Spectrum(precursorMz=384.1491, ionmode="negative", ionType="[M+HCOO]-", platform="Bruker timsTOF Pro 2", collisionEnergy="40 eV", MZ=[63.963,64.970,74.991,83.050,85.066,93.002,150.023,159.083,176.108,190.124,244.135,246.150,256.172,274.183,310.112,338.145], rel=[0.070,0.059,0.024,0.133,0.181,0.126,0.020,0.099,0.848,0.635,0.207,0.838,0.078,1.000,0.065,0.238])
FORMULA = C17H25NO4S
GROUPS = amide, alcohol, benzene ring
SMILES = O=S1(=O)CCC(O)(CNC(=O)CCc2ccc(CC)cc2)CC1
